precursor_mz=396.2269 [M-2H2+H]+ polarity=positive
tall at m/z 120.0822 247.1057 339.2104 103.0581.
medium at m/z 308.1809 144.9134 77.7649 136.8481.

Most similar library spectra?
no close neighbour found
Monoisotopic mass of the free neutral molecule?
399.2522
Formulas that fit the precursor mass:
C23H33N3O3 (-3.2 ppm), C20H34FN3O4 (-6.0 ppm), C21H38ClN3S (+8.6 ppm), C17H35F2N3O5 (-8.9 ppm), C21H30FN7 (-9.4 ppm); 44 CHNOPSFCl formulas within 10 ppm
What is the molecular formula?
C23H33N3O3
Note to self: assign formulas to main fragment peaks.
247.1057 C13H15N2O3+, 120.0822 C8H10N+
2D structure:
N(CC12CC(C(=O)N(C)Cc3ccc(CC)cc3)(C1)C1(CCNCC1)O2)C(C)=O
Instrument:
Bruker timsTOF Pro 2
Collision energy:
stepped 20/40/60 eV
CCS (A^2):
198.9
